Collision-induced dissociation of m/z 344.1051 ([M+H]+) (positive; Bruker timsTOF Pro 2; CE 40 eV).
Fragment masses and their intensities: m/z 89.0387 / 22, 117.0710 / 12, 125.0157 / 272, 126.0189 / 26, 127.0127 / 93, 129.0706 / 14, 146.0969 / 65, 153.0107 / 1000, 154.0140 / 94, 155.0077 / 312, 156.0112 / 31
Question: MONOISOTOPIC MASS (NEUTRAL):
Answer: 343.0975
Question: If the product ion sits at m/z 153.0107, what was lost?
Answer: C11H13NO2
Question: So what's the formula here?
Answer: C19H18ClNO3
Question: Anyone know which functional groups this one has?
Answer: carboxylic acid; amide; benzene ring; pyrrolidine; aryl chloride
Question: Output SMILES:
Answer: Cc1ccc(C(=O)N2CCC(C(=O)O)(c3ccccc3)C2)cc1Cl
Question: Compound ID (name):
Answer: 1-(3-chloro-4-methylbenzoyl)-3-phenylpyrrolidine-3-carboxylic acid
